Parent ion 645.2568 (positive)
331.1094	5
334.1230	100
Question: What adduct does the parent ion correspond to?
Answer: [2M+Na]+
Question: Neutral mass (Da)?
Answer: 311.1333
Question: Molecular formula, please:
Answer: C16H19F2NO3
Question: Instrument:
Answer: Bruker timsTOF Pro 2
Question: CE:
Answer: stepped 20/40/60 eV
Question: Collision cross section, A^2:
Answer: 254.6
